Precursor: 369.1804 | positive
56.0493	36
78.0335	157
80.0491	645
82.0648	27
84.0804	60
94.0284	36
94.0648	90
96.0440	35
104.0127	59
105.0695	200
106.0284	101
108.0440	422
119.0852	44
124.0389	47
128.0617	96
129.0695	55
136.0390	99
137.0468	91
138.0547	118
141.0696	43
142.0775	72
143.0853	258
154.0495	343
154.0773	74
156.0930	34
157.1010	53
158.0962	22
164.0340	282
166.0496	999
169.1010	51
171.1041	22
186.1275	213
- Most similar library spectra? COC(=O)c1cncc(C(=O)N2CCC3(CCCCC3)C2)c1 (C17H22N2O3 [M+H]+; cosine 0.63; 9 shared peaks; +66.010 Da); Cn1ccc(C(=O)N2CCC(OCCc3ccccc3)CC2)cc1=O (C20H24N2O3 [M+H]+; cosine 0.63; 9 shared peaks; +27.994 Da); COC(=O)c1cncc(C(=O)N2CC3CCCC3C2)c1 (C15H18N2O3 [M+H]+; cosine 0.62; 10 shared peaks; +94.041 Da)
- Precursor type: [M+H]+
- Formulas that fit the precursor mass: C21H24N2O4 (-1.3 ppm), C22H25FN2S (+2.4 ppm), C16H27F3N2O2S (-3.8 ppm); 33 CHNOPSFCl formulas within 5 ppm
- What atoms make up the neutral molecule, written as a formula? C21H24N2O4
- Which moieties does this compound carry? ester; amide; alcohol; methoxy; benzene ring; pyridine; piperidine
- Identify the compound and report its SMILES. COC(=O)c1cncc(C(=O)N2CCC(C(O)c3ccccc3C)CC2)c1
- Instrument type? Orbitrap ID-X
- Which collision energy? NCE 60
